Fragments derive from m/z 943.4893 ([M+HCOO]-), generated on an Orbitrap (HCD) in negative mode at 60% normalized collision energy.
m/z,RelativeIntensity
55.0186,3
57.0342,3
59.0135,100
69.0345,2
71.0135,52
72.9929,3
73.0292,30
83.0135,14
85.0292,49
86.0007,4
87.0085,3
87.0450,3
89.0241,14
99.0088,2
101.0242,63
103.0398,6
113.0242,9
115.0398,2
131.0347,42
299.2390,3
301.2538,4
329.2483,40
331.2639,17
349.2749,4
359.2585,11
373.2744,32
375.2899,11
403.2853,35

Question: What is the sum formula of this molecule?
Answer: C46H74O17
Question: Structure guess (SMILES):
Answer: CC(C)=CC1CC(O)(C2CCC3(C)C2CCC2C4(C=O)CCC(OC5OCC(O)C(OC6OCC(O)C(O)C6O)C5OC5OC(C)C(O)C(O)C5O)C(C)(C)C4CCC23C)C(O)O1
Question: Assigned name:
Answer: Gypenoside A
